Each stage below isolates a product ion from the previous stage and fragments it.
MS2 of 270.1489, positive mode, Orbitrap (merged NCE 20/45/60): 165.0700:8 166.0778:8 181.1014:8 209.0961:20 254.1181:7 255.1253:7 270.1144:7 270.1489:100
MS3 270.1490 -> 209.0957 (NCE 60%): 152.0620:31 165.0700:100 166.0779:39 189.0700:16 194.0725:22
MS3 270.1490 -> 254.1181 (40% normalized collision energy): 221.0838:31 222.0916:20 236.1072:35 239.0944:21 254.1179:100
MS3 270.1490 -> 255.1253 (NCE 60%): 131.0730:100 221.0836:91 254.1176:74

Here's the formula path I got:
C17H20NO2+ -(C2H7NO)-> C15H13O+
C17H20NO2+ -(CH4)-> C16H16NO2+
C17H20NO2+ -(CH3)-> C16H17NO2+
Q: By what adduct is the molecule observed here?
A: [M+H-H2O]+
Q: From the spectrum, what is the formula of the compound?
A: C17H21NO3
Q: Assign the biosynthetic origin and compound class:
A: Alkaloids / Tyrosine alkaloids / Amarylidaceae alkaloids
Q: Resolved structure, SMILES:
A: COc1ccc2c3c1OC1CC(O)C=CC31CCN(C)C2
Q: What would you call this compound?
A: galanthamine
Q: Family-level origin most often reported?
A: Amaryllidaceae
